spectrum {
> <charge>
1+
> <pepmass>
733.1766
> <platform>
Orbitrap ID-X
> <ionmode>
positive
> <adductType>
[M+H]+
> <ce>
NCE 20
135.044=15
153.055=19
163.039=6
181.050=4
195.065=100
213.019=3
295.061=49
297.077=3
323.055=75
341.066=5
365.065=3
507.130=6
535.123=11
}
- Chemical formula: C37H32O16
- Predicted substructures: carboxylic acid; ester; phenol; methoxy; benzene ring
- SMILES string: c1cc(O)c2c(c1C=CC(=O)OC(Cc1ccc(O)c(O)c1)C(=O)OC)C(C(=O)OC(Cc1ccc(O)c(O)c1)C(=O)O)C(c1ccc(O)c(O)c1)O2
- What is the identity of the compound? 9'-Methyl lithospermate B
